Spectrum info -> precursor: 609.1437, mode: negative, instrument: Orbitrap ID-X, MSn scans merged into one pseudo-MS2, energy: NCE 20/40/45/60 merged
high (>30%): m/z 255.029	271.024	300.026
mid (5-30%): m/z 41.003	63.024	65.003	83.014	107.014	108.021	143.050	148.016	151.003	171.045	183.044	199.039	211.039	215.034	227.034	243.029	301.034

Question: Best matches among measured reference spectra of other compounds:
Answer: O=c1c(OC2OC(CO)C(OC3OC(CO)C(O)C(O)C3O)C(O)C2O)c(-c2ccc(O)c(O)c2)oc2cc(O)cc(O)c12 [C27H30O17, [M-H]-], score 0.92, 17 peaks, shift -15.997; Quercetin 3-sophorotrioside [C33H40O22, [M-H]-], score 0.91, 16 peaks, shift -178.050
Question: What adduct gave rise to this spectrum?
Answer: [M-H]-
Question: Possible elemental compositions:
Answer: C22H33Cl2F5N6S2 (+0.7 ppm), C27H30O16 (-3.9 ppm), C30H31N2O8PS (-4.7 ppm); 504 CHNOPSFCl formulas within 5 ppm
Question: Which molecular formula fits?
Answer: C27H30O16
Question: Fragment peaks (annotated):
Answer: 301.034 C15H9O7-; 300.026 C15H8O7-; 271.024 C14H7O6-; 255.029 C14H7O5-; 151.003 C7H3O4-; 107.014 C6H3O2-; 65.003 C4HO-; 41.003 C2HO-
Question: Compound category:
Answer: Flavonoids / Flavonoid glycosides
Question: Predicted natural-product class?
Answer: Shikimates and Phenylpropanoids > Flavonoids
Question: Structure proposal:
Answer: CC1OC(OCC2OC(Oc3c(-c4ccc(O)c(O)c4)oc4cc(O)cc(O)c4c3=O)C(O)C(O)C2O)C(O)C(O)C1O
Question: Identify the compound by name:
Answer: RUTIN
Question: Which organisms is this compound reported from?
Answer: Hypericum perforatum, Styphnolobium japonicum, Vitis vinifera, among others
